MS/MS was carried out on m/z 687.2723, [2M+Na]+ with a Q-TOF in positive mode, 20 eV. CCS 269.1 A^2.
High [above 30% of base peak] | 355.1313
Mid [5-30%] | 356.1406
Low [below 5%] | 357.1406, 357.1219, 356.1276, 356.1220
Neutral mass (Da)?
332.1419
Assigned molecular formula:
C15H20N6OS
